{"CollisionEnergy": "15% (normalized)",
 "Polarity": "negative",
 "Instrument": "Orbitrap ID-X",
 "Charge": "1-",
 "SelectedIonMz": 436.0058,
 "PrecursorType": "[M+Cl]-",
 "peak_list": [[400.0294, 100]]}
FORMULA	C17H14F3NO3S2
SMILES	O=S(=O)(NCC(c1ccsc1)c1ccco1)c1cccc(C(F)(F)F)c1
NAME	N-[2-(furan-2-yl)-2-(thiophen-3-yl)ethyl]-3-(trifluoromethyl)benzene-1-sulfonamide
